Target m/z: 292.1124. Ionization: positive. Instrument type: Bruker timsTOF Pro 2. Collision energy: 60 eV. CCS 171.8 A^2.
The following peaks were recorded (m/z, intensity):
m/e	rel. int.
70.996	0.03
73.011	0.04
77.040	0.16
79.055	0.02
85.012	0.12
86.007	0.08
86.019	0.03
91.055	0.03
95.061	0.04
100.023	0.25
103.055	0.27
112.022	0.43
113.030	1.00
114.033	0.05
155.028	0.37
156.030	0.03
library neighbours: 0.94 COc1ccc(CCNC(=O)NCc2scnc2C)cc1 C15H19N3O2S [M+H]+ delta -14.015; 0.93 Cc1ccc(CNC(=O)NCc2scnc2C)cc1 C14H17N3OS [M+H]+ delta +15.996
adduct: [M+H]+
formula: C14H17N3O2S
fragments: 155.028 C6H7N2OS+, 113.030 C5H7NS+, 112.022 C5H6NS+, 103.055 C8H7+, 100.023 C4H6NS+, 91.055 C7H7+, 86.007 C3H4NS+, 77.040 C6H5+
smiles: Cc1ncsc1CNC(=O)NC(CO)c1ccccc1
name: 1-[(1S)-2-hydroxy-1-phenylethyl]-3-[(4-methyl-1,3-thiazol-5-yl)methyl]urea
